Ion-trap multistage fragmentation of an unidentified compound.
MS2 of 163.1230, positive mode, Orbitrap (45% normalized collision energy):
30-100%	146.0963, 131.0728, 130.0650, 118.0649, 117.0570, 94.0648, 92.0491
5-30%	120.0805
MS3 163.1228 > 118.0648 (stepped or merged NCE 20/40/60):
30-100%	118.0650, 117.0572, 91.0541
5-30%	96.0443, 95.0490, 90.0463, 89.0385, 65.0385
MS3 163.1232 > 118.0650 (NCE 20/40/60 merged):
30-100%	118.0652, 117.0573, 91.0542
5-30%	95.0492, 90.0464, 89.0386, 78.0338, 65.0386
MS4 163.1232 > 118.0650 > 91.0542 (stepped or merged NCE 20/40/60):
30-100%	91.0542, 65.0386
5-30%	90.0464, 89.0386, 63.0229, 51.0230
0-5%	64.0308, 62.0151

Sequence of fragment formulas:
C10H15N2+ -(C2H7N)-> C8H8N+ -(CHN)-> C7H7+
{"adduct": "[M+H]+", "formula": "C10H14N2", "class": "Alkaloids and derivatives", "smiles": "c1cncc(C2CCCCN2)c1", "main_family": "Solanaceae"}
